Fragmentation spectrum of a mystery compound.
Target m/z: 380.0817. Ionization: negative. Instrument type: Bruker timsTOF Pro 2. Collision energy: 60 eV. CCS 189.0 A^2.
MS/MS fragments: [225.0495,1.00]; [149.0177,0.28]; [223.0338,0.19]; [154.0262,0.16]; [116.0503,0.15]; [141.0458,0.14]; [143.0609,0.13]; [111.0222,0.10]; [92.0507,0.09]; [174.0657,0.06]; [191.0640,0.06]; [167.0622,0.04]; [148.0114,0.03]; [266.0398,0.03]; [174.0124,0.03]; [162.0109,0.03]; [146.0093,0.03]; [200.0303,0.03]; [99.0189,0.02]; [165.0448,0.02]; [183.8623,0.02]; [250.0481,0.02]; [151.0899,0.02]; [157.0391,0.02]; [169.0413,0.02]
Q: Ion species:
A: [M-H]-
Q: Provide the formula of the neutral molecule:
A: C18H15N5O3S
Q: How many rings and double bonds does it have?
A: 14
Q: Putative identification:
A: N-[2-(5-oxo-2,5-dihydro-1,2,4-oxadiazol-3-yl)ethyl]-1-phenyl-3-(thiophen-2-yl)-1H-pyrazole-4-carboxamide
Q: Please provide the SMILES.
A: O=C(NCCc1nc(=O)o[nH]1)c1cn(-c2ccccc2)nc1-c1cccs1
